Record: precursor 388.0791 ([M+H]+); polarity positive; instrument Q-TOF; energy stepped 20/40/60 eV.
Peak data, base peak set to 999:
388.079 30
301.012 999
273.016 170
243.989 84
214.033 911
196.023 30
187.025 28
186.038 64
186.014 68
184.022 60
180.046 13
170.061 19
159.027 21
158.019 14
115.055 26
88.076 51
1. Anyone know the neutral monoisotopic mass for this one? 387.0711
2. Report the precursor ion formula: C18H18N3O3S2+
3. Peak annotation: 301.012 C14H9N2O2S2+; 273.016 C13H9N2OS2+; 243.989 C12H6NOS2+
4. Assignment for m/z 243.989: C12H6NOS2+
5. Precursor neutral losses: C4H9NO (morpholine) to 301.012
6. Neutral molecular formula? C18H17N3O3S2
7. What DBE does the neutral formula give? 12
8. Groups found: amide; phenol; thioether; benzene ring; morpholine; thiophene; pyrimidine
9. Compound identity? 2-({4-hydroxy-5-phenylthieno[2,3-d]pyrimidin-2-yl}sulfanyl)-1-(morpholin-4-yl)ethan-1-one
10. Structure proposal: O=C(CSc1nc(O)c2c(-c3ccccc3)csc2n1)N1CCOCC1
